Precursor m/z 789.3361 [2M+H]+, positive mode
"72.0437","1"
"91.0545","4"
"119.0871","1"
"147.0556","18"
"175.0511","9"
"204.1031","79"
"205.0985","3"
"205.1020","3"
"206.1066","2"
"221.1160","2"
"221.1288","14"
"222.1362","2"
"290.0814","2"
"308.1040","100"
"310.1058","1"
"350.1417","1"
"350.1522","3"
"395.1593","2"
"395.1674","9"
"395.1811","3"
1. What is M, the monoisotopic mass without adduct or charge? 394.1641
2. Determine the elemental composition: C21H22N4O4
3. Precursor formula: C42H45N8O8+
4. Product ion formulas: 308.1040 C17H14N3O3+; 221.1288 C12H17N2O2+; 205.0985 C11H13N2O2+; 204.1031 C12H14NO2+; 175.0511 C9H7N2O2+; 147.0556 C8H7N2O+; 91.0545 C7H7+
5. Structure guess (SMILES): n1(CC(=O)NCc2ccc(C(=O)N3CCOCC3)cc2)c(=O)[nH]c2ccccc21
6. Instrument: Bruker timsTOF Pro 2
7. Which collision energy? 60 eV
8. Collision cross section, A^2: 252.8
